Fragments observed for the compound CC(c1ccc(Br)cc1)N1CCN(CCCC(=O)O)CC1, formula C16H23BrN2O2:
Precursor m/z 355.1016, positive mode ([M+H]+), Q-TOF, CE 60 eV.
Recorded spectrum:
m/z	INTENSITY	Annotation
104.062	100	C8H8+
103.055	17	C8H7+
78.047	16	C6H6+
182.981	6	C8H8Br+
87.045	4	C4H7O2+
112.077	3	C6H10NO+
77.039	3	C6H5+
CCS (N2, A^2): 180.1
